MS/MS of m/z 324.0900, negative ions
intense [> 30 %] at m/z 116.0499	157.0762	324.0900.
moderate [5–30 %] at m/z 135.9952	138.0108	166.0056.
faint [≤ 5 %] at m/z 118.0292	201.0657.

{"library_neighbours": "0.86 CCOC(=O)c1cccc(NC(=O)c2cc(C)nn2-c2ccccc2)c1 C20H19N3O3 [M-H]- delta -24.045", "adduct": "[M-H]-", "neutral_mass": "325.0982", "formula": "C18H16ClN3O", "groups": "amide; benzene ring; pyrazole; aryl chloride", "smiles": "Cc1cc(C(=O)NCc2ccc(Cl)cc2)n(-c2ccccc2)n1", "name": "N-[(4-CHLOROPHENYL)METHYL]-3-METHYL-1-PHENYL-1H-PYRAZOLE-5-CARBOXAMIDE", "instrument": "Orbitrap ID-X", "collision_energy": "NCE 20%"}
